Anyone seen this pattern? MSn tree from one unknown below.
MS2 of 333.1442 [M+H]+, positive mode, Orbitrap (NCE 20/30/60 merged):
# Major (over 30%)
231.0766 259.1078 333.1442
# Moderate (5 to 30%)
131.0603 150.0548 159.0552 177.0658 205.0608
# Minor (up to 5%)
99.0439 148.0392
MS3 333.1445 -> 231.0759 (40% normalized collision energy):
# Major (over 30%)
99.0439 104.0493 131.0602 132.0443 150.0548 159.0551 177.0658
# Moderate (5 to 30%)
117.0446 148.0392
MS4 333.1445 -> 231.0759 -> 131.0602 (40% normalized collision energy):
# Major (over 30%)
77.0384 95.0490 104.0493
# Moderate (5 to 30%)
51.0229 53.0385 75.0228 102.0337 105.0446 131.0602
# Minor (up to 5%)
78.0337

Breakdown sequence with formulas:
C17H21N2O5+ -(C5H10O2)-> C12H11N2O3+ -(C4H4O3)-> C8H7N2+
FORMULA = C17H20N2O5
SMILES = CCOC(=O)C(CC)c1cc2n(c(=O)c1C#N)CCC21OCCO1
